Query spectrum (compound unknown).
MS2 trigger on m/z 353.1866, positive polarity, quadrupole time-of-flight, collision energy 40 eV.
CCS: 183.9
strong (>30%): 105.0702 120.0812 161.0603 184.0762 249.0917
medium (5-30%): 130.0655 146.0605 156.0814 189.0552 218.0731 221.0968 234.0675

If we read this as [M+H]+, the neutral should be 353.1866 - 1.0073 = 352.1793 Da.
Of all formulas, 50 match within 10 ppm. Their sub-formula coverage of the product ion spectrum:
C14H24N8OS -0.2 ppm, 86%
C12H26FN6O3P +1.5 ppm, 79%
C21H24N2O3 +1.8 ppm, 100%
C15H25N6O2P +4.7 ppm, 91%
C14H21FN8O2 +6.2 ppm, 94%
With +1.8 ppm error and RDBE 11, C21H24N2O3 fits the fragments better than the alternatives.
Main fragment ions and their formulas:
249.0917 C17H13O2+, loss of C4H12N2O
189.0552 C11H9O3+, loss of C10H16N2
161.0603 C10H9O2+, loss of C11H16N2O
146.0605 C9H8NO+, loss of C12H17NO2
130.0655 C9H8N+, loss of C12H17NO3
120.0812 C8H10N+, loss of C13H15NO3
105.0702 C8H9+, loss of C13H16N2O3
Bond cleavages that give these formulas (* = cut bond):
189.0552 *C(=O)Cc1coc2cc(OC)ccc12
161.0603 *Cc1coc2cc(OC)ccc12
105.0702 *Cc1ccccc1C*
Taken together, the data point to COc1ccc2c(CC(=O)NCc3ccccc3CN(C)C)coc2c1 (C21H24N2O3).
